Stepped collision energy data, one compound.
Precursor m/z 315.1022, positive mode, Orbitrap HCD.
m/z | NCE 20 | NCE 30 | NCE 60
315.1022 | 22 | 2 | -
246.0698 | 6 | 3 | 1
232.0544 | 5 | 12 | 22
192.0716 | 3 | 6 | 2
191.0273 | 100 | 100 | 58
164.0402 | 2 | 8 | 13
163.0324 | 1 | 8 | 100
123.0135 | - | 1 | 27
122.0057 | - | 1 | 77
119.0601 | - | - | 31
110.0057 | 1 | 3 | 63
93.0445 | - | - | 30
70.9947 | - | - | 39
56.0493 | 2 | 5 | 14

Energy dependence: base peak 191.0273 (C9H7N2OS+) at low CE -> 163.0324 (C8H7N2S+) at high CE.
What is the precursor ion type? [M+H]+
Main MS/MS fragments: 232.0544 C11H10N3OS+, 191.0273 C9H7N2OS+, 164.0402 C8H8N2S+, 163.0324 C8H7N2S+, 110.0057 C5H4NS+, 93.0445 C5H5N2+, 56.0493 C3H6N+
What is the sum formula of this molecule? C14H14N6OS
Structure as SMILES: Cc1nc(-n2cccc2)sc1C(=O)N1CC(n2ccnn2)C1
